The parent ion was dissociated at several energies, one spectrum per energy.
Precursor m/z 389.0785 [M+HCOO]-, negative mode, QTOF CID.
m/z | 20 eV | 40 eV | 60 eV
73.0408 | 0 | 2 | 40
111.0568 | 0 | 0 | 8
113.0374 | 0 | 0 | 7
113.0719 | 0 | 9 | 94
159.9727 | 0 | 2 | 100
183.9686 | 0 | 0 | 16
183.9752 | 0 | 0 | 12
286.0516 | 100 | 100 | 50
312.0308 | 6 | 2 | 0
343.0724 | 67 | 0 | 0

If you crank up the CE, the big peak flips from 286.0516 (C12H14Cl2N3O-) to 159.9727 (C6H4Cl2N-).
{"fragments": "343.0724 C14H17Cl2N4O2-; 286.0516 C12H14Cl2N3O-; 183.9752 C8H4Cl2N-; 159.9727 C6H4Cl2N-; 113.0719 C5H9N2O-; 73.0408 C2H5N2O-", "formula": "C14H18Cl2N4O2", "smiles": "Clc1ccc(N2CCC(NC(=O)CNC(=O)NC)C2)c(Cl)c1"}
